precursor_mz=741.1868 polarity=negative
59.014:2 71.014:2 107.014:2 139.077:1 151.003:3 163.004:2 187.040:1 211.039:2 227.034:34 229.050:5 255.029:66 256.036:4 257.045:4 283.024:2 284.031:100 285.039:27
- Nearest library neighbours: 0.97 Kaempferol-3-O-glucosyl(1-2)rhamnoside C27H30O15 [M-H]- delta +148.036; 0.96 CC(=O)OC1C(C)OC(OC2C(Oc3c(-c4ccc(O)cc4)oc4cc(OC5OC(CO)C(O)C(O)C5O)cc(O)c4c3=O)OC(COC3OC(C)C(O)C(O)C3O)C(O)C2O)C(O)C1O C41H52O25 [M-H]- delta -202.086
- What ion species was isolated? [M-H]-
- Molecular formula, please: C32H38O20
- formula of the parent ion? C32H37O20-
- Annotate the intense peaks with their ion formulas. 285.039 C15H9O6-; 284.031 C15H8O6-; 257.045 C14H9O5-; 256.036 C14H8O5-; 255.029 C14H7O5-
- Single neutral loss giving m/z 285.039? C17H28O14
- Substructure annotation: phenol, alcohol, glycoside, benzene ring
- In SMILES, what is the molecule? O=c1c(OC2OC(CO)C(O)C(OC3OC(CO)C(O)C(O)C3OC3OCC(O)C(O)C3O)C2O)c(-c2ccc(O)cc2)oc2cc(O)cc(O)c12
- Instrument: Orbitrap ID-X
- Collision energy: NCE 20/45/60 merged
